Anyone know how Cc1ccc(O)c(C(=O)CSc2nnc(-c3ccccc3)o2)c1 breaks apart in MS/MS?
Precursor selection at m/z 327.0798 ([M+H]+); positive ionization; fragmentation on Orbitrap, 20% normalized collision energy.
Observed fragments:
103.054: 0.083, 105.033: 0.089, 121.064: 0.102, 135.044: 0.669, 145.039: 0.448, 149.059: 0.124, 159.055: 0.442, 327.082: 1.000
